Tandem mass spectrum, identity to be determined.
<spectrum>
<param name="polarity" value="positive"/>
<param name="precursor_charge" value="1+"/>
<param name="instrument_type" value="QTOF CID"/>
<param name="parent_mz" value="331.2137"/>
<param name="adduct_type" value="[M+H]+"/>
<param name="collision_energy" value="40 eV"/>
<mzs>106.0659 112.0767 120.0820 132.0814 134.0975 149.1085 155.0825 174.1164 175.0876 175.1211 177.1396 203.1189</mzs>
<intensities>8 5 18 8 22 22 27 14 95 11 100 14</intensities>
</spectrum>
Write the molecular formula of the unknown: C18H26N4O2. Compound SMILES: CC1(CNC(=O)N2CCCN(c3ccccc3)CC2)CCC(=O)N1.
